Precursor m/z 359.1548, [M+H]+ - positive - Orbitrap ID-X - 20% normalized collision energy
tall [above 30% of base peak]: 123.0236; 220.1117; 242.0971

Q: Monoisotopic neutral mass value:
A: 358.1481
Q: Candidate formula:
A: C23H19FN2O
Q: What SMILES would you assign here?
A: O=C(NCC(c1ccccc1)c1c[nH]c2ccccc12)c1ccc(F)cc1
